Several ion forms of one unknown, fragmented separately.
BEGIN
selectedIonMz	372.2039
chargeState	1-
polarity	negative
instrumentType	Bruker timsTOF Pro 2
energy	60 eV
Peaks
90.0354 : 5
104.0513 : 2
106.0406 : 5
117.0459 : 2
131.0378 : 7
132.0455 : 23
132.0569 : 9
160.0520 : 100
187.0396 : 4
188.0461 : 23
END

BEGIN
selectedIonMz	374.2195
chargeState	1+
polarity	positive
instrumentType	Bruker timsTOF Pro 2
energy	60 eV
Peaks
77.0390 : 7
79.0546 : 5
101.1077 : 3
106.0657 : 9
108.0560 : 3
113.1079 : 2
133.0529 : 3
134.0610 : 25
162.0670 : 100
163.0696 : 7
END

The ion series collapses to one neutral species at 373.2112 from 372.2039 as [M-H]-; 373.2122 from 374.2195 as [M+H]+.
State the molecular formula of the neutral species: C19H27N5O3. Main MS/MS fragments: from the [M+H]+ precursor, 162.0670 C8H8N3O+, 134.0610 C8H8NO+, 106.0657 C7H8N+, 79.0546 C6H7+, 77.0390 C6H5+. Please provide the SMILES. Cc1[nH]c2ccnn2c(=O)c1CC(=O)N1CCN(C2CCOCC2)CC1C. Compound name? 5-methyl-6-{2-[(2S)-2-methyl-4-(oxan-4-yl)piperazin-1-yl]-2-oxoethyl}-4H,7H-pyrazolo[1,5-a]pyrimidin-7-one.
